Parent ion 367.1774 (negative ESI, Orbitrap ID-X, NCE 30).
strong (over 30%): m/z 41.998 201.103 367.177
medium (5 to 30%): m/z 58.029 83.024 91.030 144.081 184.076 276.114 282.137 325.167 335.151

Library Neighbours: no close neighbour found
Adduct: [M-H]-
Neutral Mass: 368.1848
Formula: C20H24N4O3
Fragments: 201.103 C12H13N2O-, 58.029 C2H4NO-, 41.998 CNO-
Diagnostic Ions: 41.998 = cyanate
Rdbe: 11
Groups: amide, methoxy, benzene ring, indole, pyrrolidine
Smiles: CCc1cccc2c(CC(=O)N3CC(OC)CC3c3nnc(C)o3)c[nH]c12
